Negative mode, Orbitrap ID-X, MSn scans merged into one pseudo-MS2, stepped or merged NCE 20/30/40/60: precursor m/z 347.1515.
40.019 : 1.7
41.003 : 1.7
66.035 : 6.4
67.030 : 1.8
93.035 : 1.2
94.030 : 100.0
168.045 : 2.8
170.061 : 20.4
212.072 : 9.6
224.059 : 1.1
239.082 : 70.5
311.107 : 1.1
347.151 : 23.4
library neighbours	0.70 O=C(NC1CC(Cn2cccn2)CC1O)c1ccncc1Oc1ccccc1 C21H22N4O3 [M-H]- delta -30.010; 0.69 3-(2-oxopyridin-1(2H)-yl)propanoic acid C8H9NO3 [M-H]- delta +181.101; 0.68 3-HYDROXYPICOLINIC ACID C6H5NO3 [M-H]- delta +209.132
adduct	[M-H]-
formula	C20H20N4O2
groups	amide, benzene ring, pyridine, pyrazole
smiles	O=C(NC1CC(Cn2cccn2)C1)c1ccc(Oc2cccnc2)cc1
